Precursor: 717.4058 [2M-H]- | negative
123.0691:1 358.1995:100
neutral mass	359.2070
formula	C17H25N7O2
fragments	358.1995 C17H24N7O2-
smiles	Cc1n[nH]c(N2CCN(C(=O)c3c4c(nn3C)C(C)OC(C)C4)CC2)n1
instrument	Bruker timsTOF Pro 2
collision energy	40 eV
ccs	274.7
